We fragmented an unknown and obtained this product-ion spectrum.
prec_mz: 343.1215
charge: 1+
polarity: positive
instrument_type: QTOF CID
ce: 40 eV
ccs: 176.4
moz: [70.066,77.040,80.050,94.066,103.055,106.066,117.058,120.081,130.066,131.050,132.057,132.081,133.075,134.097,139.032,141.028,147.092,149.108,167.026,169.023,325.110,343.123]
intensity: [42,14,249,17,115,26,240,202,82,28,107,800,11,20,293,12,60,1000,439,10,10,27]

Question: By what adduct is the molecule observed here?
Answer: [M+H]+
Question: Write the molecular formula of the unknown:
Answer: C19H19ClN2O2
Question: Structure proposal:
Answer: O=C(C1COc2ccc(Cl)cc2C1)N1CCCC1c1ccccn1
